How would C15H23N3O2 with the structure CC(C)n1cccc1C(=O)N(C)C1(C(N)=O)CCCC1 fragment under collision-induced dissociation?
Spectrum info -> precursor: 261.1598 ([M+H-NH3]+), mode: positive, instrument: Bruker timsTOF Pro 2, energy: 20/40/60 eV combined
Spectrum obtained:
- mz 66.034 | height 5 | assignment C4H4N+
- mz 94.029 | height 61 | assignment C5H4NO+
- mz 136.076 | height 100 | assignment C8H10NO+
- mz 176.144 | height 3
- mz 233.165 | height 18 | assignment C14H21N2O+
- mz 261.160 | height 4 | assignment C15H21N2O2+
CCS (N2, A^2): 159.0
